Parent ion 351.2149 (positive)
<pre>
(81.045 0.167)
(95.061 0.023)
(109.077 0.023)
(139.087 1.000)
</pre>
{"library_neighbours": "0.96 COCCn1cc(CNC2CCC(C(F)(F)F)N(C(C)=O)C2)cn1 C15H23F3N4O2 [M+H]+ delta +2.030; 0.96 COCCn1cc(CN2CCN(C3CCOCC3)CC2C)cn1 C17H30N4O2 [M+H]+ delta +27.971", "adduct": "[M+H]+", "neutral_mass": "350.2066", "formula": "C16H26N6O3", "fragments": "139.087 C7H11N2O+, 81.045 C4H5N2+", "smiles": "CCn1c(C2CC(OC)CN2Cc2cnn(CCOC)c2)n[nH]c1=O", "instrument": "Bruker timsTOF Pro 2", "collision_energy": "40 eV", "ccs": "182.7"}
